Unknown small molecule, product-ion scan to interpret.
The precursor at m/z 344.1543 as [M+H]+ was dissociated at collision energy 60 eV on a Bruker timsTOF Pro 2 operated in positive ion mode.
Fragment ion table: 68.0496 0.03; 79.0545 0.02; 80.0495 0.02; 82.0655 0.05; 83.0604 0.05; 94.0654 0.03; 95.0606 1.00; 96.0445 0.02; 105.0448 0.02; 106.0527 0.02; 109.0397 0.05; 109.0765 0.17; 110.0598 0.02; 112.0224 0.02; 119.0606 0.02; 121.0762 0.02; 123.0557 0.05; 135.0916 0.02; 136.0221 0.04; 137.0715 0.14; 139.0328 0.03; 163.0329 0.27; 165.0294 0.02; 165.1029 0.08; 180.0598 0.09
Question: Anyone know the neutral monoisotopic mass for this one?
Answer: 343.1467
Question: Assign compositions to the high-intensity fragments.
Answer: 180.0598 C8H10N3S+, 163.0329 C8H7N2S+, 137.0715 C7H9N2O+, 109.0765 C6H9N2+, 95.0606 C5H7N2+
Question: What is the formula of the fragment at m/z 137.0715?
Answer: C7H9N2O+
Question: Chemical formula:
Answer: C17H21N5OS
Question: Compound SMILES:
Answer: Cc1nc(NC2CCCOC2c2cnn(C)c2)c2c(C)csc2n1
